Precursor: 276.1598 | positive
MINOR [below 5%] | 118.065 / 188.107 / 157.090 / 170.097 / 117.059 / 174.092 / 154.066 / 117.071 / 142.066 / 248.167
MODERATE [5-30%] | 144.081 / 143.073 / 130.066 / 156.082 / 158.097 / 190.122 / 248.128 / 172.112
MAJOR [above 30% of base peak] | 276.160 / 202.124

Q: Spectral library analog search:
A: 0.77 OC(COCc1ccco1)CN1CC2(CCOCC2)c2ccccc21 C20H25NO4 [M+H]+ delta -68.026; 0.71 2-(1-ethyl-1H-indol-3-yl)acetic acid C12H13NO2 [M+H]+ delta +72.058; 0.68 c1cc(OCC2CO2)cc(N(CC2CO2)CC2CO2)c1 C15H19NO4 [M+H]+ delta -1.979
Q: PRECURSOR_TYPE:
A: [M+H]+
Q: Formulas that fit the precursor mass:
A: C9H21N7OS (-1.1 ppm), C16H21NO3 (+1.4 ppm), C13H22FNO4 (-2.8 ppm), C11H21F4NO2 (+6.1 ppm); 9 CHNOPSFCl formulas within 10 ppm
Q: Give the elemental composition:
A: C16H21NO3
Q: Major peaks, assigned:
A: 202.124 C13H16NO+, 156.082 C11H10N+, 144.081 C10H10N+, 143.073 C10H9N+, 130.066 C9H8N+
Q: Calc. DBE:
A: 7
Q: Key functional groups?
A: amide, benzene ring
Q: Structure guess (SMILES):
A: O1CCC2(CC1)CN(C(=O)COCC)c1ccccc12
Q: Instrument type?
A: Bruker timsTOF Pro 2
Q: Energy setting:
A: stepped 20/40/60 eV
Q: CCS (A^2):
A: 165.1
